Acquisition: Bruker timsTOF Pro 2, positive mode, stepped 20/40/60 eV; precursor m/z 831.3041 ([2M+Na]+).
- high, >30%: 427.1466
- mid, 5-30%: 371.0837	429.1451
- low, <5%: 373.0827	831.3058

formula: C21H25FN2O3S
